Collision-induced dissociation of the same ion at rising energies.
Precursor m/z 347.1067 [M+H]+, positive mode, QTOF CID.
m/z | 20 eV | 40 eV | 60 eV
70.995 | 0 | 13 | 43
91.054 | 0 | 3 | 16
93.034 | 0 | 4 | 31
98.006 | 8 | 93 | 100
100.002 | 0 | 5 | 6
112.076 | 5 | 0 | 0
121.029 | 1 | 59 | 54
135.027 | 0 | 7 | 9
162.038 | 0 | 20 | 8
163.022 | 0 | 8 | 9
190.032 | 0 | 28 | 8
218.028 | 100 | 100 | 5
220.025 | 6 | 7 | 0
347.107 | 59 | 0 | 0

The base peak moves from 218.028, C11H8NO2S+, at the lowest energy to 98.006, C4H4NS+, at the highest.
Assigned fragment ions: 218.028 C11H8NO2S+; 190.032 C10H8NOS+; 162.038 C9H8NS+; 121.029 C7H5O2+; 98.006 C4H4NS+; 93.034 C6H5O+; 91.054 C7H7+
What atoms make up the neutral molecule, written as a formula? C17H18N2O4S
Connectivity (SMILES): CC1(C(=O)O)CCN(C(=O)c2cccc(OCc3cscn3)c2)C1
